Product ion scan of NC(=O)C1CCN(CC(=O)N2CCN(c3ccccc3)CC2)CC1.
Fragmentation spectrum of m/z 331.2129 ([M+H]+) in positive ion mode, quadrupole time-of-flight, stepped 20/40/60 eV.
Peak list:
mz,intensity
96.0813,13
98.0605,14
112.0762,11
124.0764,6
126.0919,5
141.1029,100
314.1866,29
331.2134,89
